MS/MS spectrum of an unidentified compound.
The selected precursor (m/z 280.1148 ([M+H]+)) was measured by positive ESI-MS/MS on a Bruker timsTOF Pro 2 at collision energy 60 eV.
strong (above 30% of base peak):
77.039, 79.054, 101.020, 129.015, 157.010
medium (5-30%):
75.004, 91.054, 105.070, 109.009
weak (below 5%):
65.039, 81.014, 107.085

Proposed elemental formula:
C15H15F2NO2
Elucidated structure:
O=C(NC1C2C3CCC(C3)C12)c1c(F)ccc(O)c1F
Annotated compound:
2,6-difluoro-3-hydroxy-N-{tricyclo[3.2.1.0,2,4]octan-3-yl}benzamide
